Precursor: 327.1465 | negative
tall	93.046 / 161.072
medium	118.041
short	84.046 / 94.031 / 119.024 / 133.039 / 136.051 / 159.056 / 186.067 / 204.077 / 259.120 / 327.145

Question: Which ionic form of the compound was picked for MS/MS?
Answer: [M-H]-
Question: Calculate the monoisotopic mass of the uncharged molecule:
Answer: 328.1535
Question: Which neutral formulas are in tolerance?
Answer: C17H20N4O3 (+0.7 ppm), C14H21FN4O4 (-2.8 ppm), C13H24F3N2O2P (+3.1 ppm), C13H28O7S (-5.5 ppm); 45 CHNOPSFCl formulas within 10 ppm
Question: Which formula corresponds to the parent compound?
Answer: C17H20N4O3
Question: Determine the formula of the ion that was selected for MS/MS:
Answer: C17H19N4O3-
Question: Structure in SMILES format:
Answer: O=C(NC1CC(=O)N(C2CC2)C1)c1ccnc(NC(=O)C2CC2)c1
Question: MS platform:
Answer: Bruker timsTOF Pro 2
Question: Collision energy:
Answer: 40 eV
Question: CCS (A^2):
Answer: 187.3
